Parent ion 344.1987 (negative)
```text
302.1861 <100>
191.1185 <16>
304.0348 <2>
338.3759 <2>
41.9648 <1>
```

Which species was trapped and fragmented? [M-H]-. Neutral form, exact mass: 345.2052. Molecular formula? C19H27N3O3. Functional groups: amide; benzene ring; piperidine. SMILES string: CC(=O)N1CCCC(C(=O)Nc2cccc(NC(=O)C(C)(C)C)c2)C1. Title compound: 1-acetyl-N-[3-(2,2-dimethylpropanamido)phenyl]piperidine-3-carboxamide. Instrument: Bruker timsTOF Pro 2. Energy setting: 40 eV. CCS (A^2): 202.8.
